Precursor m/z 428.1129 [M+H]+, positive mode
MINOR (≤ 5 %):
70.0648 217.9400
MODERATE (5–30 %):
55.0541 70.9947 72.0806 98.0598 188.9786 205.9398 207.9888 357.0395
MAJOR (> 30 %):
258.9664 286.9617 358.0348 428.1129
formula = C18H25N3O3S3
fragments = 358.0348 C13H16N3O3S3+; 357.0395 C14H17N2O3S3+; 258.9664 C8H7N2O2S3+; 98.0598 C5H8NO+; 55.0541 C4H7+
diagnostic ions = 70.0648 = pyrrolinium (proline/pyrrolidine immonium)
groups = amide; sulfonamide; pyrrolidine; thiophene; thiazole
smiles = CCC(C)(C)NS(=O)(=O)c1cc(-c2nc(C)c(C(=O)N3CCCC3)s2)cs1
name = 4-[4-METHYL-5-(PYRROLIDINE-1-CARBONYL)-1,3-THIAZOL-2-YL]-N-(2-METHYLBUTAN-2-YL)THIOPHENE-2-SULFONAMIDE
instrument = Orbitrap ID-X
collision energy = NCE 20/45/60 merged
